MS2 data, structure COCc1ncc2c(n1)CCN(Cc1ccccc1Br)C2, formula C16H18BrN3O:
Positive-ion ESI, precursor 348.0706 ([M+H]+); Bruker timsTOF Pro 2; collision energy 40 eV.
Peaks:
strong (>30%): 168.965 [C7H6Br+]
medium (5-30%): 119.061 [C7H7N2+] 151.088 [C8H11N2O+]
weak (<5%): 90.047 [C7H6+] 92.050
Ion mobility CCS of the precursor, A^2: 175.9
